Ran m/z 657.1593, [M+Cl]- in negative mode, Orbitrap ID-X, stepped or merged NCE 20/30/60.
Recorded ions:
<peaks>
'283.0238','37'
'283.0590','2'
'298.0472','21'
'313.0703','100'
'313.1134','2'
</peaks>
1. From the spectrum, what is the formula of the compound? C29H34O15
2. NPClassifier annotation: Shikimates and Phenylpropanoids / Flavonoids
3. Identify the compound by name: Pectolinarin
4. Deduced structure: COc1ccc(-c2cc(=O)c3c(O)c(OC)c(OC4OC(COC5OC(C)C(O)C(O)C5O)C(O)C(O)C4O)cc3o2)cc1
5. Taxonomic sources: Cirsium japonicum, Linaria vulgaris, Cirsium rhinoceros and others
